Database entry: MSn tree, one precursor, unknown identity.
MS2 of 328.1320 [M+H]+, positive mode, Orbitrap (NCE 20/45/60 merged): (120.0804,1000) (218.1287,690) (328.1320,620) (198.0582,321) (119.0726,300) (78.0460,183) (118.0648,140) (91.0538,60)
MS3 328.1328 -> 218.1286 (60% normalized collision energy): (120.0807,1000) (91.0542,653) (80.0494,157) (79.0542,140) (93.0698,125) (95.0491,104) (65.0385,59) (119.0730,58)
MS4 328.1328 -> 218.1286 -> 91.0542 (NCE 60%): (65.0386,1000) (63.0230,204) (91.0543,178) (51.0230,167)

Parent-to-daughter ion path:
C14H22N3O4S+ -(C2H6O3S)-> C12H16N3O+ -(C5H9N3O)-> C7H7+
Q: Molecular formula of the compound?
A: C14H21N3O4S
Q: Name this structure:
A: 1-{[3-(N-methylmethanesulfonamido)phenyl]methyl}-3-(3-methyloxetan-3-yl)urea
Q: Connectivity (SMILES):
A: CN(c1cccc(CNC(=O)NC2(C)COC2)c1)S(C)(=O)=O
